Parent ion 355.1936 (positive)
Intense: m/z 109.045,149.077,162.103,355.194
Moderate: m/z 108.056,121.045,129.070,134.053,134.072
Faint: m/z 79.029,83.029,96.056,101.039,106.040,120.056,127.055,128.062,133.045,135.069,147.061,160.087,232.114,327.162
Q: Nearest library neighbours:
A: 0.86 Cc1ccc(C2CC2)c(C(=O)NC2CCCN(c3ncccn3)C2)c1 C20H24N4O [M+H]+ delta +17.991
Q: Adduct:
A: [M+H]+
Q: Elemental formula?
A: C20H23FN4O
Q: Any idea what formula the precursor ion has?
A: C20H24FN4O+
Q: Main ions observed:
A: 149.077 C10H10F+; 134.072 C7H8N3+; 121.045 C8H6F+; 109.045 C7H6F+; 108.056 C5H6N3+
Q: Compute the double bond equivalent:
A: 11
Q: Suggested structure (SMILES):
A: O=C(NC1CCCN(c2ncccn2)C1)C1(c2cccc(F)c2)CCC1
Q: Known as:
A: 1-(3-fluorophenyl)-N-[1-(pyrimidin-2-yl)piperidin-3-yl]cyclobutane-1-carboxamide
Q: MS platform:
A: Bruker timsTOF Pro 2
Q: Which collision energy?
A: stepped 20/40/60 eV
Q: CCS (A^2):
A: 176.9
